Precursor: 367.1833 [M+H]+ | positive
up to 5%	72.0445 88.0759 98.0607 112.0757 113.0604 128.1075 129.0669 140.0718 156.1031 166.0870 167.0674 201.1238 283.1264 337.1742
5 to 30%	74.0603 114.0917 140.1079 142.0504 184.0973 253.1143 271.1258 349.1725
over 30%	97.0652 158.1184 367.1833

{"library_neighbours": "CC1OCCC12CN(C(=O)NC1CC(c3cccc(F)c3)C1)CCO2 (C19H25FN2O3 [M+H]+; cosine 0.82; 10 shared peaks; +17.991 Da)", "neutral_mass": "366.1755", "formula": "C19H24F2N2O3", "fragments": "271.1258 C13H17F2N2O2+, 253.1143 C13H15F2N2O+, 184.0973 C9H14NO3+, 158.1184 C8H16NO2+, 140.1079 C8H14NO+, 114.0917 C6H12NO+, 97.0652 C6H9O+, 74.0603 C3H8NO+", "name": "N-{[1-(2,4-difluorophenyl)cyclopropyl]methyl}-1-methyl-2,6-dioxa-9-azaspiro[4.5]decane-9-carboxamide", "smiles": "CC1OCCC12CN(C(=O)NCC1(c3ccc(F)cc3F)CC1)CCO2", "instrument": "Bruker timsTOF Pro 2", "collision_energy": "20 eV", "ccs": "181.9"}
